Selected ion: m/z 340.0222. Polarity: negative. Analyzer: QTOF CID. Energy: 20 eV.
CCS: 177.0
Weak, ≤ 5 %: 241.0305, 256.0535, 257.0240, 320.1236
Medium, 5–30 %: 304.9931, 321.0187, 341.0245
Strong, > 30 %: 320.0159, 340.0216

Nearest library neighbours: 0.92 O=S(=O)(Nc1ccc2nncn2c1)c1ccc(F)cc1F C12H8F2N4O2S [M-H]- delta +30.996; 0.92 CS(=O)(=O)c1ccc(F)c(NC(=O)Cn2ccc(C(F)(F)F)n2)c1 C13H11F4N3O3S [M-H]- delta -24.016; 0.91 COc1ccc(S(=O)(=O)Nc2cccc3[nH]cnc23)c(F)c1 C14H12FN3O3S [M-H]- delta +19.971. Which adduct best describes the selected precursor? [M-H]-. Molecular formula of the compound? C15H13ClFNO3S. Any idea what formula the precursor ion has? C15H12ClFNO3S-. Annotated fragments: 320.0159 C15H11ClNO3S-, 304.9931 C14H8ClNO3S-. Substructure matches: amide; sulfone; benzene ring; aryl fluoride; aryl chloride. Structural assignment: Cc1ccc(S(C)(=O)=O)cc1C(=O)Nc1cccc(Cl)c1F.
